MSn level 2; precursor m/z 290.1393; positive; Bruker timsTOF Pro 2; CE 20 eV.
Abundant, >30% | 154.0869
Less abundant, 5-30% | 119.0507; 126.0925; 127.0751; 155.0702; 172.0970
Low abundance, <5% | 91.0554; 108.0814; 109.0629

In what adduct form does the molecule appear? [M+H]+. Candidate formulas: C7H21FN5O4P (+1.7 ppm), C9H16F5N5 (-1.9 ppm), C16H19NO4 (+2.1 ppm), C16H20ClN3 (-8.8 ppm); 22 CHNOPSFCl formulas within 10 ppm. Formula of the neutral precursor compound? C16H19NO4. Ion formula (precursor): C16H20NO4+. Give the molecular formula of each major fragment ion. 155.0702 C8H11O3+, 154.0869 C8H12NO2+, 127.0751 C7H11O2+, 126.0925 C7H12NO+, 119.0507 C8H7O+. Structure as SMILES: O=C(O)C1CCCCC1C(=O)NC1COc2ccccc21. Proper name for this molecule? 2-[(2,3-dihydro-1-benzofuran-3-yl)carbamoyl]cyclohexane-1-carboxylic acid.
